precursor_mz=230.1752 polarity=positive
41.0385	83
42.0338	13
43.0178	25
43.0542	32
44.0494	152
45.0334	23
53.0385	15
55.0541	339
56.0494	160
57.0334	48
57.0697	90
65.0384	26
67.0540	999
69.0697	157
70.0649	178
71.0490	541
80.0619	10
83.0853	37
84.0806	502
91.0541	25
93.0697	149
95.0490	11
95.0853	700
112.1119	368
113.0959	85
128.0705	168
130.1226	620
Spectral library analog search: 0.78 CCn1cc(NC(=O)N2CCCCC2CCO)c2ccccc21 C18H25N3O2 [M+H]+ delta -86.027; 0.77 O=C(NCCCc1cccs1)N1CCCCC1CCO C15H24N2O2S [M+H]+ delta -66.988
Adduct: [M+H]+
Possible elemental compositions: C12H23NO3 (+0.6 ppm)
What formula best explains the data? C12H23NO3
Ring/double-bond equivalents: 2
What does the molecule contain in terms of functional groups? alcohol; carbamate; piperidine
Which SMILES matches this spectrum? CCC(C)OC(=O)N1CCCCC1CCO
What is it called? Icaridin
Which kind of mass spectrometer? Orbitrap ID-X
Energy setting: NCE 60%
